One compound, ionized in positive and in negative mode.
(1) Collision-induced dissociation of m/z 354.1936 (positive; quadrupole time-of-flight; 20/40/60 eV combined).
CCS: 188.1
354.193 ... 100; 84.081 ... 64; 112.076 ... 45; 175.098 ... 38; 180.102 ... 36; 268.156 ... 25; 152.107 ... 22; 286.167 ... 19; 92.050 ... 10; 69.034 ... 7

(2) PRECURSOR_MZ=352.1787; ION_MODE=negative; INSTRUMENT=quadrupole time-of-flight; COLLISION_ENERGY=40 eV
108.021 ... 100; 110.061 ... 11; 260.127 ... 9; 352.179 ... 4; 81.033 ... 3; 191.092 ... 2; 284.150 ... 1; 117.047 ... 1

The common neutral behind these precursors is 353.1863 from 354.1936 as [M+H]+, 353.1860 from 352.1787 as [M-H]-.
FORMULA: C19H23N5O2
FRAGMENTS: from the [M-H]- precursor, 260.127 C13H16N4O2-; 110.061 C6H8NO-; 108.021 C4H2N3O-; 81.033 C5H5O-
SMILES: O=C(Nc1cnn(Cc2ccccn2)c1)C1CCCN(C(=O)C2CC2)C1
